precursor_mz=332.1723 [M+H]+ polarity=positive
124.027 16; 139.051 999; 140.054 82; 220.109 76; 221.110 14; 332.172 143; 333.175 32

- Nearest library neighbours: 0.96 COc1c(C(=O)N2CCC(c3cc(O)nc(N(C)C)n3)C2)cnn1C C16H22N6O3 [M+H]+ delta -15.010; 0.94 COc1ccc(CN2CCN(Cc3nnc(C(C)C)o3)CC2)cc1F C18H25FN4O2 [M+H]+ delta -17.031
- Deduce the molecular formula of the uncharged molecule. C16H21N5O3
- Enter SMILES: COc1c(C(=O)N2CC3CCCC3(c3nc(C)no3)C2)cnn1C
- Which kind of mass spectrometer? Bruker timsTOF Pro 2
- Collision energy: 20 eV
- Collision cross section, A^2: 176.7
